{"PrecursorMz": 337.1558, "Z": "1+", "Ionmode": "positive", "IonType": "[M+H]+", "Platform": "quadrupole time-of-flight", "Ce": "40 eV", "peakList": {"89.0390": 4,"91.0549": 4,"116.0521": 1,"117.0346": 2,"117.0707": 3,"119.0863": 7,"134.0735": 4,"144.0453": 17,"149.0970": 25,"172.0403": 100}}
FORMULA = C20H20N2O3
SMILES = C(Cc1ccc(C)c(OC)c1)NC(=O)c1c[nH]c(=O)c2ccccc12
